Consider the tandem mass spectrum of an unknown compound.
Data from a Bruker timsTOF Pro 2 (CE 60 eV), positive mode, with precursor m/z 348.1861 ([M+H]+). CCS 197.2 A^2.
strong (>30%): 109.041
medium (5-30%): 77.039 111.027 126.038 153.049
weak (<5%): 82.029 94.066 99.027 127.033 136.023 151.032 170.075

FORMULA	C17H25N5OS
GROUPS	amide, aniline nitrogen, pyrazole, thiazole
SMILES	CCC(CC)n1ncc(C(=O)NC2CCc3nc(N)sc3C2)c1C
